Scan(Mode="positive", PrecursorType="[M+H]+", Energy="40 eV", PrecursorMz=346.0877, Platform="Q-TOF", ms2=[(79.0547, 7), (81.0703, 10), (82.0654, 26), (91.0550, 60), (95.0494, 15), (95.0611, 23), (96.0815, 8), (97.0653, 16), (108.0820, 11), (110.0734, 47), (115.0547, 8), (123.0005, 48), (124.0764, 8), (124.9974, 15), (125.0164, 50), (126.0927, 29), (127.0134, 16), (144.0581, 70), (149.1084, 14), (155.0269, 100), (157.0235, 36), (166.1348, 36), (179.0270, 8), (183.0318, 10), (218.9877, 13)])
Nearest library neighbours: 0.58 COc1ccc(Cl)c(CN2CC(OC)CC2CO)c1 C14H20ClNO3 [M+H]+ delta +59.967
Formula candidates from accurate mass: C15H20ClNO4S (+0.8 ppm), C10H21Cl2N5O2S (+3.3 ppm), C8H14F3N7O3S (-7.7 ppm), C17H8FN7O (+8.7 ppm); 91 CHNOPSFCl formulas within 10 ppm
Determine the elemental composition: C15H20ClNO4S
Q: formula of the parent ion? C15H21ClNO4S+
Which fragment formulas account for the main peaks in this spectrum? 155.0269 C8H8ClO+; 125.0164 C7H6Cl+; 91.0550 C7H7+
Resolved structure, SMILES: COCc1cc(Cl)cc(S(=O)(=O)N2CCC3(CCOC3)C2)c1
Compound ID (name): 7-[3-chloro-5-(methoxymethyl)benzenesulfonyl]-2-oxa-7-azaspiro[4.4]nonane
